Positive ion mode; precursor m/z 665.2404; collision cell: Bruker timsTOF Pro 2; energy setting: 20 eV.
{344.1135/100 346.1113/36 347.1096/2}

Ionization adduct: [2M+Na]+
What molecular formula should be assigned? C16H20ClN3O2
Label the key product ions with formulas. 344.1135 C16H20ClN3NaO2+
